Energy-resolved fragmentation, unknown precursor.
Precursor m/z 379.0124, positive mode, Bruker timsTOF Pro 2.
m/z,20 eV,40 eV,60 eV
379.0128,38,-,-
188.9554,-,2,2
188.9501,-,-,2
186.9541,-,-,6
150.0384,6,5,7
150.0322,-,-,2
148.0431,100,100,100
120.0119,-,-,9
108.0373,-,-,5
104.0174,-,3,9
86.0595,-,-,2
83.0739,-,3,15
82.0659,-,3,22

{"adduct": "[M+H]+", "fragments": "148.0431 C5H10NO2S+, 83.0739 C5H9N+, 82.0659 C5H8N+", "formula": "C13H16BrFN2O3S", "smiles": "O=C(CN1CCS(=O)(=O)CC1)NCc1cc(Br)ccc1F", "name": "N-[(5-bromo-2-fluorophenyl)methyl]-2-(1,1-dioxo-1lambda6-thiomorpholin-4-yl)acetamide"}
